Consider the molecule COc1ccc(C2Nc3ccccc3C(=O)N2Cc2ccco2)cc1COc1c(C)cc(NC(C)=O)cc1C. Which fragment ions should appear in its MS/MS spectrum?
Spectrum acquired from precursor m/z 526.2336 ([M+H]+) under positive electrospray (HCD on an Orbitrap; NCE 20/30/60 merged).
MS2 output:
81.0333,94.7
194.0964,32.1
222.0916,100.0
223.0994,35.8
250.0866,46.7
251.0943,96.4
348.1473,55.2
526.2336,28.6
